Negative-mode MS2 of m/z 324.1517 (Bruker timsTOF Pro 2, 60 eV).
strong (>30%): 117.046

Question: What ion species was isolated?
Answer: [M-H]-
Question: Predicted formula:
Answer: C19H20FN3O
Question: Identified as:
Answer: N-[2-(1H-1,3-benzodiazol-1-yl)ethyl]-2-(4-fluorophenyl)-2-methylpropanamide
Question: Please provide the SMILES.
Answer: CC(C)(C(=O)NCCn1cnc2ccccc21)c1ccc(F)cc1
